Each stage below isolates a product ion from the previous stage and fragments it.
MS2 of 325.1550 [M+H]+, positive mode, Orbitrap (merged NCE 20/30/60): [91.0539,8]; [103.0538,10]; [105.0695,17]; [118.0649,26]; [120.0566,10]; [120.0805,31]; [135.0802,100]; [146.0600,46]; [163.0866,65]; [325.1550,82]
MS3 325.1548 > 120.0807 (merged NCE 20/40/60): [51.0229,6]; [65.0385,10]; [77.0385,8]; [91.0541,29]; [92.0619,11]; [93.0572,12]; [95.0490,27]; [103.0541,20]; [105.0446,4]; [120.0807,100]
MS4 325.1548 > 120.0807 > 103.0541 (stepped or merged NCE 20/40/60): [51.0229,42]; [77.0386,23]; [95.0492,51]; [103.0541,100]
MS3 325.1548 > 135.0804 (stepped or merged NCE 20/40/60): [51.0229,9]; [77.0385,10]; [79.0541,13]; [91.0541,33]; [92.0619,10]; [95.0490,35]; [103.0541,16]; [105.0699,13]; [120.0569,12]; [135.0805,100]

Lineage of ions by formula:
C19H21N2O3+ -(C11H11NO3)-> C8H10N+ -(H3N)-> C8H7+
C19H21N2O3+ -(C10H10N2O2)-> C9H11O+
{"formula": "C19H20N2O3", "smiles": "Cc1ccc(CC(=O)Nc2cccc3c2CCNC3=O)cc1OC"}
